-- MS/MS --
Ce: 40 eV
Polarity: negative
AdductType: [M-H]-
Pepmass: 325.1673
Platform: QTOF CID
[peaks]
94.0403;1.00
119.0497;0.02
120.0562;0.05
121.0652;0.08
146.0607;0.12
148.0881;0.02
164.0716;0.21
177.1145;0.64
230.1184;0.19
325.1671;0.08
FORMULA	C18H22N4O2
PRECURSOR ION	C18H21N4O2-
FRAGMENTS	230.1184 C14H16NO2-, 177.1145 C9H13N4-, 164.0716 C9H10NO2-, 146.0607 C9H8NO-, 121.0652 C8H9O-, 120.0562 C6H6N3-, 94.0403 C4H4N3-
SMILES	CCc1ccc(C(=O)N2CCC(Nc3cccnn3)CC2)c(O)c1
